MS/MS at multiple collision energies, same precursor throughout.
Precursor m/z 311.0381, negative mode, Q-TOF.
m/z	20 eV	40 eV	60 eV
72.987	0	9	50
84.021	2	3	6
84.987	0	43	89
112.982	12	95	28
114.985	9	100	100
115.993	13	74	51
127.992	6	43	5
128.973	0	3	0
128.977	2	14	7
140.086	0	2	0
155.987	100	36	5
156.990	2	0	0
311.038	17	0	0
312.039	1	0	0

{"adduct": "[M-H]-", "fragments": "155.987 C4H2N3O2S-, 127.992 C3H2N3OS-, 115.993 C2H2N3OS-, 112.982 C3HN2OS-", "formula": "C12H13ClN4O2S", "smiles": "CN(Cc1ccc(Cl)cc1)C(=O)CSc1n[nH]c(=O)[nH]1"}
